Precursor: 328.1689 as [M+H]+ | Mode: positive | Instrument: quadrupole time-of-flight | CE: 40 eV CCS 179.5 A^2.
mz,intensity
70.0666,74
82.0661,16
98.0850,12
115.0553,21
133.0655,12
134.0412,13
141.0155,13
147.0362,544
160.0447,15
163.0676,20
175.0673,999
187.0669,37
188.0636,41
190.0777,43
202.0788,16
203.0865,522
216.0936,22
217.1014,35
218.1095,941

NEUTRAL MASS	327.1608
PRECURSOR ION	C16H19FN7+
FORMULA	C16H18FN7
RDBE	11
SMILES	N#Cc1ccc(N2CCN(Cc3nnnn3C3CC3)CC2)c(F)c1
NAME	4-{4-[(1-cyclopropyl-1H-1,2,3,4-tetrazol-5-yl)methyl]piperazin-1-yl}-3-fluorobenzonitrile
